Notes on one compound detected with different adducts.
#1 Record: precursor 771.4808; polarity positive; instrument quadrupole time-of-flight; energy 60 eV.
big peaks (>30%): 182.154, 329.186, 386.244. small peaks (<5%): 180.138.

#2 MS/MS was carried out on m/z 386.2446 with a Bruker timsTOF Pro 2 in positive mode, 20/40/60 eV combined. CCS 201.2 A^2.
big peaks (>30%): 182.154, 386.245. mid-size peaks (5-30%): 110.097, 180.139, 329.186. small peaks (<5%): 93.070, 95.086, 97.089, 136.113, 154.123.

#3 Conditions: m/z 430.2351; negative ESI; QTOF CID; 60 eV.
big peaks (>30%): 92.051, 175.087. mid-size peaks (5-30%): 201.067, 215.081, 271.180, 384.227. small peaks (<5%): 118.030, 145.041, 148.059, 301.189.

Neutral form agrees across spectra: 385.2368 from 771.4808 as [2M+H]+; 385.2373 from 386.2446 as [M+H]+; 385.2369 from 430.2351 as [M+HCOO]-.
1. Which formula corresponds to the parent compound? C22H31N3O3
2. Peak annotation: from the [M+H]+ precursor, 329.186 C19H25N2O3+, 182.154 C11H20NO+, 180.139 C11H18NO+, 154.123 C9H16NO+, 110.097 C7H12N+
3. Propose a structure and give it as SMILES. O=C(CN1CCCC(CC2CCOC2)C1)Nc1cccc(C(=O)NC2CC2)c1
